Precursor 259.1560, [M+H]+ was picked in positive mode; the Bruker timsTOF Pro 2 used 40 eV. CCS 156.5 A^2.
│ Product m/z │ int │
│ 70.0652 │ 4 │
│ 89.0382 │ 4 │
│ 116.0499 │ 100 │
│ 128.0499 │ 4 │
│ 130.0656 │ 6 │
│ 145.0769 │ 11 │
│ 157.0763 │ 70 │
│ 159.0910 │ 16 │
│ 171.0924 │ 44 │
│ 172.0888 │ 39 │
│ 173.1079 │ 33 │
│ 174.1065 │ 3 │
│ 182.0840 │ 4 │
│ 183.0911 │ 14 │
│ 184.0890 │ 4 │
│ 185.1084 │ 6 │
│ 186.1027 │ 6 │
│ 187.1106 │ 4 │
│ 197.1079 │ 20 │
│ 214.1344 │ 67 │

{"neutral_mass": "258.1481", "precursor_ion": "C14H19N4O+", "fragments": "214.1344 C13H16N3+, 197.1079 C13H13N2+, 172.0888 C10H10N3+, 171.0924 C11H11N2+, 157.0763 C10H9N2+", "neutral_losses": "CH3NO (formamide (or NH3 + CO)) to 214.1344", "formula": "C14H18N4O", "groups": "amide; tertiary amine; benzene ring; pyrimidine", "smiles": "Cc1nc(CN(C)C(C)C(N)=O)nc2ccccc12"}
